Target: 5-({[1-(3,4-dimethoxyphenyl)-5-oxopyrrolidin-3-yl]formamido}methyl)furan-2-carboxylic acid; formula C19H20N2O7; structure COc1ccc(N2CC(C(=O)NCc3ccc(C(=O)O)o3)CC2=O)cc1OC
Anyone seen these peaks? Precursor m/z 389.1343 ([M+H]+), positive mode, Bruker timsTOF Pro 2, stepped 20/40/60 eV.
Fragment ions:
122.037: 5 [C7H6O2+]; 122.061: 4 [C7H8NO+]; 125.024: 10 [C6H5O3+];
150.055: 9 [C8H8NO2+]; 151.063: 11 [C8H9NO2+]; 166.087: 100 [C9H12NO2+];
371.123: 19 [C19H19N2O6+]; 389.135: 45 [C19H21N2O7+]
